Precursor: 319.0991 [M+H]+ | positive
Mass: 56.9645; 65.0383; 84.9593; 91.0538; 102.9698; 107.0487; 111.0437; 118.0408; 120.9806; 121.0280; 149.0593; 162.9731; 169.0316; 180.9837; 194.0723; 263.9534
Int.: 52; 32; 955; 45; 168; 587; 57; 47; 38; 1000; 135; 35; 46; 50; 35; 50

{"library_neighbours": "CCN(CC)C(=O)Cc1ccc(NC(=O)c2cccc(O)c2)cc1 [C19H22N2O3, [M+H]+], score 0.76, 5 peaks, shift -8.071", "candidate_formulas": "C12H18F4O3S (+1.7 ppm), C17H18O4S (-2.4 ppm), C7H14ClF3N8O (-4.1 ppm); 34 CHNOPSFCl formulas within 5 ppm", "formula": "C17H18O4S", "smiles": "CCOc1ccc(C(=O)Cc2ccc(S(C)(=O)=O)cc2)cc1", "instrument": "Orbitrap ID-X", "collision_energy": "NCE 60%"}
